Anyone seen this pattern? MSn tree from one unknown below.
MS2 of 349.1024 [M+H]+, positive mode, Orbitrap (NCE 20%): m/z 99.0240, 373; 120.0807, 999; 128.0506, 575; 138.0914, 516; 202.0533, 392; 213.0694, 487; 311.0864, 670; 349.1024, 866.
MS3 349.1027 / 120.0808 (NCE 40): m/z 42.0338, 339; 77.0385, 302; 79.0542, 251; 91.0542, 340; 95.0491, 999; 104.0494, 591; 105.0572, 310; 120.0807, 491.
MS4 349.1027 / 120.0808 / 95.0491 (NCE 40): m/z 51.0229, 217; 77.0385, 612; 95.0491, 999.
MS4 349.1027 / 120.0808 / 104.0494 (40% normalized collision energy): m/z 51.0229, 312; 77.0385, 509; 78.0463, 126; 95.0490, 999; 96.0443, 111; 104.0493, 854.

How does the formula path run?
C14H19F2N2O4S+, minus C6H9F2NO4S gives C8H10N+, minus CH4 gives C7H6N+
1. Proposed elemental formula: C14H18F2N2O4S
2. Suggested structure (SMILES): CN(C)c1cccc(S(=O)(=O)N2CCC(F)(F)C(C(=O)O)C2)c1
